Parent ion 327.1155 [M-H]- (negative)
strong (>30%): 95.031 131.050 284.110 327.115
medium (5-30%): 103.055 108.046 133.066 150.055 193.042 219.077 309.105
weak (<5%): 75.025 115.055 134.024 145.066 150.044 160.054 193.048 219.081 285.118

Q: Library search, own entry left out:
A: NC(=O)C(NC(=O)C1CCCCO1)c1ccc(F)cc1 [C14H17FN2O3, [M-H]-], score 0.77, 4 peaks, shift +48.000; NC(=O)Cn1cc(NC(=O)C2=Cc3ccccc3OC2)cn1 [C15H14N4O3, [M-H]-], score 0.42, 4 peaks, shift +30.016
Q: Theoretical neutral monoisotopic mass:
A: 328.1223
Q: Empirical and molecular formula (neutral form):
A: C18H17FN2O3
Q: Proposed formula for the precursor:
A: C18H16FN2O3-
Q: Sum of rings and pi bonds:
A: 11
Q: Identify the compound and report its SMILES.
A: NC(=O)C(NC(=O)C1OCCc2ccccc21)c1ccc(F)cc1
Q: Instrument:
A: Bruker timsTOF Pro 2
Q: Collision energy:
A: stepped 20/40/60 eV
Q: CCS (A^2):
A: 175.9
